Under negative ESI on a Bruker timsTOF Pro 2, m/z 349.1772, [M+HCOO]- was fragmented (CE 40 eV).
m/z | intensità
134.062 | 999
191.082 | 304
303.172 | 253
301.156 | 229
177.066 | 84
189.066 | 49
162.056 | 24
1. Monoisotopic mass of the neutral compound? 304.1787
2. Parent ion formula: C18H25N2O5-
3. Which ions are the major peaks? 303.172 C17H23N2O3-, 191.082 C10H11N2O2-, 189.066 C10H9N2O2-, 177.066 C9H9N2O2-, 134.062 C8H8NO-
4. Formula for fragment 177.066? C9H9N2O2-
5. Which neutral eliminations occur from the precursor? CH2O2 (formic acid from the adduct) to 303.172
6. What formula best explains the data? C17H24N2O3
7. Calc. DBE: 7
8. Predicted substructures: amide, alcohol, benzene ring
9. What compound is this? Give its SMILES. CNC(=O)c1cccc(C(=O)NCC(O)C2CCCCC2)c1
